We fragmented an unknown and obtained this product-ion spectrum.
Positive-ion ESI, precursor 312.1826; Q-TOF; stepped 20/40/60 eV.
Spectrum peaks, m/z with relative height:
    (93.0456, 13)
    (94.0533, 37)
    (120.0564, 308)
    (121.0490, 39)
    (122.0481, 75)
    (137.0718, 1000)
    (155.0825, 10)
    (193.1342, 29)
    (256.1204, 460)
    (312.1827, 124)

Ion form [M+H]+; neutral M computed as 312.1826 - 1.0073 = 311.1753.
We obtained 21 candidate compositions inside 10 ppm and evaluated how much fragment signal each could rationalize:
C17H21N5O +2.3 ppm, 98%
C15H26N3O2P -3.0 ppm, 98%
C16H26ClN3O -3.6 ppm, 97%
C14H31ClNO2P -8.9 ppm, 97%
Rather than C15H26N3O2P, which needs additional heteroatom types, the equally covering C17H21N5O is selected (+2.3 ppm, RDBE 10).
Identify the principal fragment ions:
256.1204 C13H14N5O+, loss of butene (C4H8)
137.0718 C7H9N2O+, loss of C10H13N3
120.0564 C6H6N3+, loss of C11H16N2O
94.0533 C5H6N2+, loss of C12H16N3O
Identity: 1-tert-butyl-N-(3-cyanopyridin-4-yl)-5-(propan-2-yl)-1H-pyrazole-3-carboxamide, C17H21N5O, structure CC(C)c1cc(C(=O)Nc2ccncc2C#N)nn1C(C)(C)C.
